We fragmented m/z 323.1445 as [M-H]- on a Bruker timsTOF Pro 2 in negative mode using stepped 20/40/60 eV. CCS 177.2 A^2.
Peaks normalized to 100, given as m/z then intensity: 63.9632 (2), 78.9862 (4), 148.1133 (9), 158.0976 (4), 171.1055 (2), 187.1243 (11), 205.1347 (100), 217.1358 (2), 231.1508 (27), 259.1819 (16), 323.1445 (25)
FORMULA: C16H24N2O3S
SMILES: CCc1cccc(CC)c1NC(=O)CN1CCS(=O)(=O)CC1
